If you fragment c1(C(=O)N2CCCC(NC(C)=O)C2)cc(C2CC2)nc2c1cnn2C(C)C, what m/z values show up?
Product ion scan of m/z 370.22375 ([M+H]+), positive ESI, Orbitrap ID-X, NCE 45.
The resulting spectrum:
m/z,intensity,Annotation
84.08069,573,C5H10N+
126.09124,79,C7H12NO+
158.07118,203,C9H8N3+
163.09776,105,
186.06610,797,C10H8N3O+
200.11815,999,C12H14N3+
228.11317,948,C13H14N3O+
269.13965,399,C15H17N4O+
